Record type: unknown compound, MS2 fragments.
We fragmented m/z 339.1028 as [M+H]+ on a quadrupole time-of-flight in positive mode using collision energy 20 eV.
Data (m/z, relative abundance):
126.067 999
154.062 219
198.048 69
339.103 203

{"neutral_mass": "338.0946", "precursor_ion": "C15H17ClFN4O2+", "fragments": "198.048 C10H10ClFN+; 154.062 C6H8N3O2+", "formula": "C15H16ClFN4O2", "rdbe": "9", "groups": "amide; benzene ring; aryl fluoride; aryl chloride", "smiles": "Cc1nn(CC(=O)N2CCCc3c(F)ccc(Cl)c32)c(=O)n1C"}
